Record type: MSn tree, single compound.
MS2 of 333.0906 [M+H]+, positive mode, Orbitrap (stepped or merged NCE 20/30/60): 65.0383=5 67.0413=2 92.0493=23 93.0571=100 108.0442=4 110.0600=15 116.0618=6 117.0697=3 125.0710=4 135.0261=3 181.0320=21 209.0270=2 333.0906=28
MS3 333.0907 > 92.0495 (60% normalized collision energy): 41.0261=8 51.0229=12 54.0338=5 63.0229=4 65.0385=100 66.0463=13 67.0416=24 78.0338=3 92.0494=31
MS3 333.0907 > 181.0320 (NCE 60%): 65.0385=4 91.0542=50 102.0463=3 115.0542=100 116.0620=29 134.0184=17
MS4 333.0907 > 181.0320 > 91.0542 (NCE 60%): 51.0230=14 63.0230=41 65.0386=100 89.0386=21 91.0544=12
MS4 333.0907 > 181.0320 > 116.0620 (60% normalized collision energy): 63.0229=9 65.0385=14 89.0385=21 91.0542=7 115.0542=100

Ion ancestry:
C16H17N2O4S+ -(C10H11NO4S)-> C6H6N+
C16H17N2O4S+ -(C7H8N2O2)-> C9H9O2S+ -(C2H2O2S)-> C7H7+
C16H17N2O4S+ -(C7H8N2O2)-> C9H9O2S+ -(HO2S)-> C9H8+
formula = C16H16N2O4S
smiles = O=C(NOCc1cccnc1)C1CCS(=O)(=O)c2ccccc21
